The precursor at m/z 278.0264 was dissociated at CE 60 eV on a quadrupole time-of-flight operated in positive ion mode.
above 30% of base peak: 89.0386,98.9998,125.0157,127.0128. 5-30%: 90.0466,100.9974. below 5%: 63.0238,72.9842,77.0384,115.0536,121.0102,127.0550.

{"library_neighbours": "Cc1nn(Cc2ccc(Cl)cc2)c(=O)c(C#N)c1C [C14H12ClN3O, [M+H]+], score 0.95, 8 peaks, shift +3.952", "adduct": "[M+H]+", "candidate_formulas": "C11H8ClN5S (+0.8 ppm), C10H13Cl2N3S (-5.8 ppm), C9H12NO5PS (+6.3 ppm), C8H14ClF2NOS2 (+6.4 ppm), C8H11F4NOS2 (-9.7 ppm); 47 CHNOPSFCl formulas within 10 ppm", "formula": "C11H8ClN5S", "precursor_ion": "C11H9ClN5S+", "fragments": "125.0157 C7H6Cl+, 90.0466 C7H6+, 89.0386 C7H5+", "diagnostic_ions": "125.0157 = chlorobenzyl; 77.0384 = phenyl", "groups": "thioether; benzene ring; aryl chloride", "smiles": "Clc1ccc(CSc2ccc3nnnn3n2)cc1"}
